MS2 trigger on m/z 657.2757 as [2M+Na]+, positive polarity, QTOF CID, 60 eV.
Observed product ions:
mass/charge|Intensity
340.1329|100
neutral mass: 317.1427
precursor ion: C36H40F2N2NaO6+
formula: C18H20FNO3
rdbe: 9
groups: amide, methoxy, benzene ring, aryl fluoride
smiles: COc1ccc(C(=O)N(C)C(C)c2ccccc2OC)cc1F
